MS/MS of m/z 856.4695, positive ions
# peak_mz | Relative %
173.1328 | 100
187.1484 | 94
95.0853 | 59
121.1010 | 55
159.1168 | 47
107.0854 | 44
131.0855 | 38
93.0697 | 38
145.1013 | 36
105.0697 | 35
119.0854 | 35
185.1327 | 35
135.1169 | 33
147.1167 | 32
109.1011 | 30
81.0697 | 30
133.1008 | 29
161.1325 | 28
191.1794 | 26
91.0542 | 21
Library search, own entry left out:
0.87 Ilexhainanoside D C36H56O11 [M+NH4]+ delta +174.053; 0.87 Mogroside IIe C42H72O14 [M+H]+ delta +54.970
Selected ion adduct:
[M+NH4]+
Exact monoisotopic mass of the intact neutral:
838.4351
So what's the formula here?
C43H66O16
Peak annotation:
187.1484 C14H19+; 173.1328 C13H17+; 159.1168 C12H15+; 121.1010 C9H13+; 95.0853 C7H11+
Biosynthetic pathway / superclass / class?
Terpenoids; Triterpenoids; Oleanane triterpenoids
Top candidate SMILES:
COC(=O)C1(C)CCC2(C(=O)OC3OC(CO)C(O)C(O)C3O)CCC3(C)C(=CCC4C5(C)CCC(OC6OC(C(=O)O)C(O)C(O)C6O)C(C)(C)C5CCC43C)C2C1
Name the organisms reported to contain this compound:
Talinum fruticosum, Chenopodium quinoa
Which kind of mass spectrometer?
Orbitrap ID-X
Energy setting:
60% (normalized)
